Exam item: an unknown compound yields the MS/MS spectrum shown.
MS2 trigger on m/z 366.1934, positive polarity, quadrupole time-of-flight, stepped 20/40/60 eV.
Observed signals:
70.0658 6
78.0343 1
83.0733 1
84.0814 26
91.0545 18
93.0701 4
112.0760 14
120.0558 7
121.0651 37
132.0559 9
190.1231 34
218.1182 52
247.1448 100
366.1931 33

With [M+H]+ as the ion type, we get M = 366.1934 - 1.0073 = 365.1861.
Mass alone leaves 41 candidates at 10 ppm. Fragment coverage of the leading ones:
C17H24FN5O3 -0.5 ppm, 100%
C18H28N3O3P -1.9 ppm, 100%
C19H28ClN3O2 -2.4 ppm, 100%
C20H23N5O2 +2.6 ppm, 100%
C15H24ClN9 +4.9 ppm, 100%
No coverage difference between C20H23N5O2 and C15H24ClN9 was observed; formula = C20H23N5O2 (+2.6 ppm, RDBE 12).
Proposed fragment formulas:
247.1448 C14H19N2O2+, loss of C6H5N3
218.1182 C13H16NO2+, loss of C7H8N4
190.1231 C12H16NO+, loss of C8H8N4O
132.0559 C7H6N3+, loss of C13H18N2O2
121.0651 C8H9O+, loss of C12H15N5O
120.0558 C6H6N3+, loss of C14H18N2O2
112.0760 C6H10NO+, loss of C14H14N4O
91.0545 C7H7+, loss of C13H17N5O2; benzyl/tropylium
84.0814 C5H10N+, loss of C15H14N4O2
Identified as O=C(COc1ccccc1CNCc1nnc2ccccn12)N1CCCC1 (molecular formula C20H23N5O2).
